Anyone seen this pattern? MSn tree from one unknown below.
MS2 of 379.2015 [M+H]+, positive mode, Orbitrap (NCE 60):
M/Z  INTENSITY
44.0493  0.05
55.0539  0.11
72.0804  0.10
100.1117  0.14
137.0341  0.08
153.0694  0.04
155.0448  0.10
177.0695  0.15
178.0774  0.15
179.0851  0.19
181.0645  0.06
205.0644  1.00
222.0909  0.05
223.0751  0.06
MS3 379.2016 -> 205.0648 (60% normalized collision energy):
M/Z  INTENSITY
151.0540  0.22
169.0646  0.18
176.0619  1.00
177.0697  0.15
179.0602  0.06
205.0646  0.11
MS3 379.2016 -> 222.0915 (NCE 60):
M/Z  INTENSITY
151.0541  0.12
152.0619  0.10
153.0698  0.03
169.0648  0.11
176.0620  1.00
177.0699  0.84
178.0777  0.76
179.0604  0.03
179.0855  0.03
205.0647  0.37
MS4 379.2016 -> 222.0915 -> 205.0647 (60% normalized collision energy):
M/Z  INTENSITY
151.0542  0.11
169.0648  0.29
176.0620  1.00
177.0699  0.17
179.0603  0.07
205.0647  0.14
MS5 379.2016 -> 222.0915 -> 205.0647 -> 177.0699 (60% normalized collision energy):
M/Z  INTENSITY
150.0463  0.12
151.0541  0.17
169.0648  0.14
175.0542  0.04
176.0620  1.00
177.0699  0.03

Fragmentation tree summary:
C23H27N2O3+ -(C8H18N2O2)-> C15H9O+
C23H27N2O3+ -(C8H15NO2)-> C15H12NO+ -(H3N)-> C15H9O+ -(CO)-> C14H9+
Molecular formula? C23H26N2O3. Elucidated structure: CC1=C(C(=O)OC2CCCCCC2)C(c2cccc3ccccc23)NC(=O)N1.
